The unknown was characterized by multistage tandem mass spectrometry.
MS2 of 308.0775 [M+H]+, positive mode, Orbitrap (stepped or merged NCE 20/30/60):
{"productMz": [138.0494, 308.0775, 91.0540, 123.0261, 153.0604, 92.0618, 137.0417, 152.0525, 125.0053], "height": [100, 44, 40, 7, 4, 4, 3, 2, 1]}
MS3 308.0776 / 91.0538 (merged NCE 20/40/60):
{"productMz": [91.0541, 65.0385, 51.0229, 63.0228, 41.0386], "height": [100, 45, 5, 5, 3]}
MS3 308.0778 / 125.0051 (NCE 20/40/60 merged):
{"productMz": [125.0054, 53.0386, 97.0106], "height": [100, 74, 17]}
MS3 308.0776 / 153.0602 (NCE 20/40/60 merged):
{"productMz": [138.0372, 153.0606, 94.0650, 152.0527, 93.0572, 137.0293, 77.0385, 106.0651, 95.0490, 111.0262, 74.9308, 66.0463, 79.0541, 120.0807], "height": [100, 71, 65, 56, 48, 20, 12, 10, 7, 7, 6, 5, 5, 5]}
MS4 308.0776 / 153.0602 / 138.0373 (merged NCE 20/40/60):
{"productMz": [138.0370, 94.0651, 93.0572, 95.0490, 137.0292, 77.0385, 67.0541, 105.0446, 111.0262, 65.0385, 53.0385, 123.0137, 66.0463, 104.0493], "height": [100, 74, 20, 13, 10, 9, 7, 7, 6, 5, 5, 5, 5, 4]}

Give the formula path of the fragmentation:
C15H18NO2S2+, minus C8H11NO2S2 gives C7H7+
C15H18NO2S2+, minus C9H13NOS gives C6H5OS+
C15H18NO2S2+, minus C7H7O2S gives C8H11NS+, minus CH3 gives C7H8NS+
FORMULA: C15H17NO2S2
SMILES: Cc1ccc(S(C)=NS(=O)(=O)c2ccc(C)cc2)cc1
